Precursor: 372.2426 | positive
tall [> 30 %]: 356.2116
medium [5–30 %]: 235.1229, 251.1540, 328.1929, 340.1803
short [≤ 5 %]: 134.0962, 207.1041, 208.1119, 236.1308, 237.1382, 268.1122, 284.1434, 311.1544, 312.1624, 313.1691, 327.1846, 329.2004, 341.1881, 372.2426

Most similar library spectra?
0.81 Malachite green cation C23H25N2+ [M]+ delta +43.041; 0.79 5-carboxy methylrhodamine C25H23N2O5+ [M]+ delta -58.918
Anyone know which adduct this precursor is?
[M]+
Empirical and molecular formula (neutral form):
C25H30N3+
Which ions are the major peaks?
356.2116 C24H26N3+, 328.1929 C23H24N2+, 251.1540 C17H19N2+, 235.1229 C16H15N2+, 208.1119 C15H14N+
Chemical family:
Benzenoids > Benzene and substituted derivatives > Diphenylmethanes
Which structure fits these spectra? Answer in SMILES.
CN(C)c1ccc(C(=C2C=CC(=[N+](C)C)C=C2)c2ccc(N(C)C)cc2)cc1
Annotated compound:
Gentian violet cation
Instrument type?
Orbitrap ID-X
Which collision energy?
NCE 75
